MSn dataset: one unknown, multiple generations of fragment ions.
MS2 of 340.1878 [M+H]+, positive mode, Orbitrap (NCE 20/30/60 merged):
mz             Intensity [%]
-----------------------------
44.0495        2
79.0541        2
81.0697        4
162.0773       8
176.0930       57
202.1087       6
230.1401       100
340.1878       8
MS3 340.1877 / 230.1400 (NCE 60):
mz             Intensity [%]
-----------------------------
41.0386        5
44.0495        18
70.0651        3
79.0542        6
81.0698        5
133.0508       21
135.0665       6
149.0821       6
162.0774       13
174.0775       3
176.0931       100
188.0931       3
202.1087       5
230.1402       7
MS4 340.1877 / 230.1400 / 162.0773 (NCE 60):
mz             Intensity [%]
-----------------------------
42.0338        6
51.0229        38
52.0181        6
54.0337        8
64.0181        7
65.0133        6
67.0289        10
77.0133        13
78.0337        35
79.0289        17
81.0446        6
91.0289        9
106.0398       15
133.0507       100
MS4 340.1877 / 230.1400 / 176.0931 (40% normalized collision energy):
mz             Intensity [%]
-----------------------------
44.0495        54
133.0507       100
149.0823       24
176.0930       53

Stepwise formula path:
C17H22N7O+, minus C5H6N2O gives C12H16N5+, minus C5H8 gives C7H8N5+
C17H22N7O+, minus C5H6N2O gives C12H16N5+, minus C4H6 gives C8H10N5+
FORMULA	C17H21N7O
SMILES	Cc1cnc(OCC2CCCN(c3ncnc4c3cnn4C)C2)nc1
